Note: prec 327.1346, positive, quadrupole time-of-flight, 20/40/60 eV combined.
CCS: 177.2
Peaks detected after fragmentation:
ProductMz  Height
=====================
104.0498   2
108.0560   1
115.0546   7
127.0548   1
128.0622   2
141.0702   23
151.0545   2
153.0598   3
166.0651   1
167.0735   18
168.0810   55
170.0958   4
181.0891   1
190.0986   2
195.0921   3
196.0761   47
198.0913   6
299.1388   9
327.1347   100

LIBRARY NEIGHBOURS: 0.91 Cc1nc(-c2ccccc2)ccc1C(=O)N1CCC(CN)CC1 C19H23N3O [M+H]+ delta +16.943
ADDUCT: [M+H]+
FORMULA: C18H18N2O4
NEUTRAL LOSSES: CO (carbon monoxide) to 299.1388
SMILES: c1ccc(-c2ccc(C(=O)N3CCOC(C(=O)O)C3)c(C)n2)cc1
